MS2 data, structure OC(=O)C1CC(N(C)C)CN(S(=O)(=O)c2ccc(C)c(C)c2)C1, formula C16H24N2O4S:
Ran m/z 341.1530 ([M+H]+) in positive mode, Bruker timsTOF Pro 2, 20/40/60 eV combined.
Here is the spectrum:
SMALL, <5%: 80.051 / 103.055 / 110.061 | MEDIUM, 5-30%: 77.040 / 79.055 / 82.066 / 127.063 / 142.051 / 169.033 / 250.090 | LARGE, >30%: 105.071 / 296.096 / 341.154
